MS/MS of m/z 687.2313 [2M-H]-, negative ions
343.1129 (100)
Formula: C18H20N2O3S
Precursor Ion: C36H39N4O6S2-
Rdbe: 10
Instrument: Bruker timsTOF Pro 2
Collision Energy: 40 eV
Ccs: 252.7
